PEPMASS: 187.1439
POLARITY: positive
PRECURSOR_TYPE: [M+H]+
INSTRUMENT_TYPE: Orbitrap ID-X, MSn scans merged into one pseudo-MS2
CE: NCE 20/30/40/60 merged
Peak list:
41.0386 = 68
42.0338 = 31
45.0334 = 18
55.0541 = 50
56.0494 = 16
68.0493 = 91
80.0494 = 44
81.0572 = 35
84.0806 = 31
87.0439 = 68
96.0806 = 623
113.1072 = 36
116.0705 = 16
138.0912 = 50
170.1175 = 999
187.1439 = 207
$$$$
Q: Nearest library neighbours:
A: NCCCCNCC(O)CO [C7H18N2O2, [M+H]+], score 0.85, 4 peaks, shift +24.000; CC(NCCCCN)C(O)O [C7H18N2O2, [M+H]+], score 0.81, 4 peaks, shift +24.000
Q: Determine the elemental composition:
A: C9H18N2O2
Q: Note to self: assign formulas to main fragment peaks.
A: 170.1175 C9H16NO2+, 138.0912 C8H12NO+, 96.0806 C6H10N+, 87.0439 C4H7O2+, 80.0494 C5H6N+, 68.0493 C4H6N+, 55.0541 C4H7+, 41.0386 C3H5+
Q: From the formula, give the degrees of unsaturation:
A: 2
Q: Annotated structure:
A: COC(=O)CCN1CCCC(N)C1
